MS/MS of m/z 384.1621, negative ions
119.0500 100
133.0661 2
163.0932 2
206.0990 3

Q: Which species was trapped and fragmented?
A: [M-H]-
Q: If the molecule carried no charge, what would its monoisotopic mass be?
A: 385.1689
Q: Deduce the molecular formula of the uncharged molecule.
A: C22H24FNO4
Q: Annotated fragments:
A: 119.0500 C8H7O-
Q: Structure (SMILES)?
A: CC(NC(=O)C1(c2ccc(F)cc2)CCCC1)c1ccc(OCC(=O)O)cc1
Q: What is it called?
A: 2-[4-(1-{[1-(4-fluorophenyl)cyclopentyl]formamido}ethyl)phenoxy]acetic acid
Q: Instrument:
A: Bruker timsTOF Pro 2
Q: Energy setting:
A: 40 eV
Q: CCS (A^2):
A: 191.7
